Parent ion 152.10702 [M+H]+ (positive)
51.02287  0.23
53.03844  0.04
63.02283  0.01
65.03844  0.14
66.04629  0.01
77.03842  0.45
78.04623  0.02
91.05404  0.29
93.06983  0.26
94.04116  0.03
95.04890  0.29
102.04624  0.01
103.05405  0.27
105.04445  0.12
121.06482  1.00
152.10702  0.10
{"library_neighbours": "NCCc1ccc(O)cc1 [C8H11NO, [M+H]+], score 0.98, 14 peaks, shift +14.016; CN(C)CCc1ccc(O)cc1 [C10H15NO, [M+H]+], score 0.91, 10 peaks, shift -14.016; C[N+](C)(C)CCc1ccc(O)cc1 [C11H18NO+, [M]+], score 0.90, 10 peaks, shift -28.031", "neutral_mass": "151.0997", "formula": "C9H13NO", "diagnostic_ions": "91.05404 = benzyl/tropylium; 77.03842 = phenyl", "np_class": "Alkaloids; Tyrosine alkaloids", "name": "N-Methyltyramine", "smiles": "CNCCc1ccc(O)cc1", "reported_from": "Hordeum vulgare, Vachellia rigidula and 20 more", "instrument": "Orbitrap ID-X, MSn scans merged into one pseudo-MS2", "collision_energy": "merged NCE 15/20/40/60"}
